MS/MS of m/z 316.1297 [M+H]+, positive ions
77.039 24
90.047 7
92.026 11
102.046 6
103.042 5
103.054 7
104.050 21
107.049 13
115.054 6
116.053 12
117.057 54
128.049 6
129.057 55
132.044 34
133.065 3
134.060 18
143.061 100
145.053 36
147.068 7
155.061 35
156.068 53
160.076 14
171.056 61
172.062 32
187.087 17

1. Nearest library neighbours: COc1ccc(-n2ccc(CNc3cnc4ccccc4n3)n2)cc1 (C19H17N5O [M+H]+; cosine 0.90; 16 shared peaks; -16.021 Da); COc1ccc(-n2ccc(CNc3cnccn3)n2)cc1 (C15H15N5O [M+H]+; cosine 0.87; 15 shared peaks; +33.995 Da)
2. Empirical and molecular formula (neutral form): C16H17N3O4
3. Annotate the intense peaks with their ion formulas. 171.056 C10H7N2O+; 156.068 C10H8N2+; 143.061 C9H7N2+
4. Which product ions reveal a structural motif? 77.039 = phenyl
5. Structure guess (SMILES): COc1ccc(-n2ccc(CNC(=O)C3CC3C(=O)O)n2)cc1
6. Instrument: Bruker timsTOF Pro 2
7. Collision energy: 60 eV
8. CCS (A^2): 178.8
